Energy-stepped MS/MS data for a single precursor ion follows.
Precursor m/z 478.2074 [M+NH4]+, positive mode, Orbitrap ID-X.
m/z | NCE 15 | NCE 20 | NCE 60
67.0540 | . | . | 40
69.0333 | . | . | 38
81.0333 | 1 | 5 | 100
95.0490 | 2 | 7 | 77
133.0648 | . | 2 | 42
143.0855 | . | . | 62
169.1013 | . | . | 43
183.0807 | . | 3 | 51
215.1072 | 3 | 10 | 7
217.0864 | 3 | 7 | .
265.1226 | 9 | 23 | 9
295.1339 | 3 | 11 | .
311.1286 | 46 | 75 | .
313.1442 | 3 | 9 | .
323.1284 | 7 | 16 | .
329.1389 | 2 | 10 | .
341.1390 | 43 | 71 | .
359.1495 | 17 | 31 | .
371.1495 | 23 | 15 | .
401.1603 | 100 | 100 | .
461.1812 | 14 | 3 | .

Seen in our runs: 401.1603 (C22H25O7+) tops the low-energy scan, 81.0333 (C5H5O+) tops the high-energy scan.
Which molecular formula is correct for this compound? C24H28O9. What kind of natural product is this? Terpenoids / Diterpenoids. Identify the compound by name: Teucryeminone. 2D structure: CC(=O)OCC12C(=O)CC(C)C3(CC(c4ccoc4)OC3=O)C1CCC(OC(C)=O)C21CO1.
